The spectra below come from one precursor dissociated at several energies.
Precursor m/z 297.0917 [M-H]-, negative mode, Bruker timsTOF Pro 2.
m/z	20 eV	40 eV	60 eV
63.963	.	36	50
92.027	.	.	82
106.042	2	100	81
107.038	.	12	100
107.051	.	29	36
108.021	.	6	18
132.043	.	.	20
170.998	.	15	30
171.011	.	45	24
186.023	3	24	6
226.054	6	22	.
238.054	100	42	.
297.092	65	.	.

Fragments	238.054 C11H12NO3S-; 226.054 C10H12NO3S-; 186.023 C7H8NO3S-; 171.011 C7H7O3S-; 107.051 C7H7O-; 106.042 C7H6O-; 92.027 C6H4O-; 63.963 O2S-
Formula	C13H18N2O4S
Smiles	COc1ccc(S(=O)(=O)NC2(CC(N)=O)CCC2)cc1
Name	2-[1-(4-methoxybenzenesulfonamido)cyclobutyl]acetamide
